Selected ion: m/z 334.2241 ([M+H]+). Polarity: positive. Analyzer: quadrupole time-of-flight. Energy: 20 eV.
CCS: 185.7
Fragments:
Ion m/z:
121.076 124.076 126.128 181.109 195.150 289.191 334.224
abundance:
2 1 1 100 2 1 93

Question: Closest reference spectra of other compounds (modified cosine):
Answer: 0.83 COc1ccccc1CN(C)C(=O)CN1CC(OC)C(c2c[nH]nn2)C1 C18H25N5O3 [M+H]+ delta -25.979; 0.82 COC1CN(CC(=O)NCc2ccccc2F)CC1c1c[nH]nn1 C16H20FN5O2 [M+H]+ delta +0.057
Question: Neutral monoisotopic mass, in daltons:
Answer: 333.2165
Question: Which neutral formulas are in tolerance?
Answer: C17H27N5O2 (+1.0 ppm), C17H35NOS2 (+2.5 ppm), C12H27F4N5O (+5.0 ppm), C16H31NO6 (+5.1 ppm); 12 CHNOPSFCl formulas within 10 ppm
Question: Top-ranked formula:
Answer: C17H27N5O2
Question: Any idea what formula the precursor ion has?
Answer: C17H28N5O2+
Question: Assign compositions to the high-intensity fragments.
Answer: 181.109 C8H13N4O+
Question: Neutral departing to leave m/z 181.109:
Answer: C9H15NO
Question: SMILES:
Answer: [nH]1cc(C2CN(CC(=O)N(C3CCCC3)C3CC3)CC2OC)nn1
Question: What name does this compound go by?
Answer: N-cyclopentyl-N-cyclopropyl-2-[(3S,4S)-3-methoxy-4-(1H-1,2,3-triazol-4-yl)pyrrolidin-1-yl]acetamide
